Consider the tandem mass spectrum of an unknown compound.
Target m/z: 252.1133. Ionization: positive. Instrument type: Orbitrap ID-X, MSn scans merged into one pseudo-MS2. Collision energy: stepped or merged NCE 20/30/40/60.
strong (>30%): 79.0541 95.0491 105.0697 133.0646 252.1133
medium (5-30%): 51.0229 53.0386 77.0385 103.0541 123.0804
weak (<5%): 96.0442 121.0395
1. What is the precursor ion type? [M+H]+
2. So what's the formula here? C15H13N3O
3. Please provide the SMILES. c1(C)ccc(C)cc1-c1nc(-c2ccccn2)no1
